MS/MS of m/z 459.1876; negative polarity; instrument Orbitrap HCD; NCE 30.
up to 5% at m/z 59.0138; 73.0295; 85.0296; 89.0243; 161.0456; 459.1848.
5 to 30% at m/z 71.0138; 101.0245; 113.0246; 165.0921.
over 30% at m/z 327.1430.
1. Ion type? [M-H]-
2. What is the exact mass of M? 460.1945
3. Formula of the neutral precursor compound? C21H32O11
4. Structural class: Fatty acyl glycosides
5. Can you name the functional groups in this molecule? phenol, alcohol, glycoside, benzene ring
6. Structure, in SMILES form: CC(CCc1ccc(O)cc1)OC1OC(COC2OC(CO)C(O)C2O)C(O)C(O)C1O
7. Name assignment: 6''-Arabinosylrhododendrin
